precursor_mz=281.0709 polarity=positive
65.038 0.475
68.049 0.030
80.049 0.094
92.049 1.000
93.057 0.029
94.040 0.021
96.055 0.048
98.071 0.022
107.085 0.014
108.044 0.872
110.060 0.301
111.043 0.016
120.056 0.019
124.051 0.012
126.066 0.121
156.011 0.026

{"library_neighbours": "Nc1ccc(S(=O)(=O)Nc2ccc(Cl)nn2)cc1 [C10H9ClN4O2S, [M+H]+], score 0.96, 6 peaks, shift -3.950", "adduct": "[M+H]+", "formula": "C11H12N4O3S", "groups": "methoxy; aniline nitrogen; sulfonamide; benzene ring", "smiles": "COc1nccnc1NS(=O)(=O)c1ccc(N)cc1", "name": "Sulfalene", "instrument": "Orbitrap ID-X", "collision_energy": "60% (normalized)"}
